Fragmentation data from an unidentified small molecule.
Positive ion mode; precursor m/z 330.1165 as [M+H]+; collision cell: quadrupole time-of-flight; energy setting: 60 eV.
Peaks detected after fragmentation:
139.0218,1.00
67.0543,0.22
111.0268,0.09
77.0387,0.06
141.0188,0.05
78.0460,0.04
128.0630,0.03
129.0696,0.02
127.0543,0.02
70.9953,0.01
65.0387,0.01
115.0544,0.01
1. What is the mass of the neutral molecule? 329.1086
2. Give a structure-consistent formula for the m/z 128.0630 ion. C10H8+
3. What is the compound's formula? C18H19NO3S
4. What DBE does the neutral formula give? 10
5. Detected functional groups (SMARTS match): carboxylic acid; amide; benzene ring; pyrrolidine; thiophene
6. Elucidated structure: Cc1cc(C(=O)N2CC(C(=O)O)C(c3ccccc3)C2)sc1C
7. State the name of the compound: rac-(3R,4R)-1-(4,5-dimethylthiophene-2-carbonyl)-4-phenylpyrrolidine-3-carboxylic acid
